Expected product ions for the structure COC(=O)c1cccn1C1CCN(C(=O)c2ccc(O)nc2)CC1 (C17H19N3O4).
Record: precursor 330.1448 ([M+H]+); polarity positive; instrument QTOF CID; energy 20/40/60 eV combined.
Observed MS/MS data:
s above 30% of base peak: m/z 122.024 [C6H4NO2+]
m 5-30%: m/z 330.145 [C17H20N3O4+] / 298.119 [C16H16N3O3+] / 209.129 [C11H17N2O2+] / 177.103 [C10H13N2O+] / 94.029 [C5H4NO+] / 82.066 [C5H8N+]
Collision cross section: 177.6
